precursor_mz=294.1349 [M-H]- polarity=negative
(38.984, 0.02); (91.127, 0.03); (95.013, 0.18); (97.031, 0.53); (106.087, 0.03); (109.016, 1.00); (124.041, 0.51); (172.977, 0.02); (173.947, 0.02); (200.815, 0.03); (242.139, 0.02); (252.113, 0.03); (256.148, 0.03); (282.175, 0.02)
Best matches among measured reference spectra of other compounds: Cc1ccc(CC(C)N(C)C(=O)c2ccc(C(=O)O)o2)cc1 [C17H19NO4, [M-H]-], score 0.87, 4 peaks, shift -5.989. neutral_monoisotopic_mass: 295.1420. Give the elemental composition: C15H21NO5. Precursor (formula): C15H20NO5-. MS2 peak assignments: 124.041 C6H6NO2-, 97.031 C5H5O2-, 95.013 C5H3O2-. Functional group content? carboxylic acid; amide; furan. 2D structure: CCOC1CC(N(C)C(=O)c2ccc(C(=O)O)o2)C1(C)C. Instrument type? Bruker timsTOF Pro 2. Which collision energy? 60 eV. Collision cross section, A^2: 184.4.
